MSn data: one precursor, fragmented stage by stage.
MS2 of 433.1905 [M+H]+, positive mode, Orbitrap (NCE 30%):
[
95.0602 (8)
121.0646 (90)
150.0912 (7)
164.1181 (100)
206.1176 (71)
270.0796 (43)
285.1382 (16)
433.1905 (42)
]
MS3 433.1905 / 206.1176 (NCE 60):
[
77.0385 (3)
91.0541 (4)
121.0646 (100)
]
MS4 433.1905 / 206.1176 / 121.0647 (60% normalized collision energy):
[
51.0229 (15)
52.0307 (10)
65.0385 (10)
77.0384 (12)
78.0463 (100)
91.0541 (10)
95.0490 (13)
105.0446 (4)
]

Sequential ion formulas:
C21H29N4O4S+, minus C9H13N3O2S gives C12H16NO2+, minus C4H7NO gives C8H9O+
Give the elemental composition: C21H28N4O4S
Deduced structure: c1cc(CC(=O)NCCCS(=O)(=O)N2CCN(c3ccccn3)CC2)ccc1OC
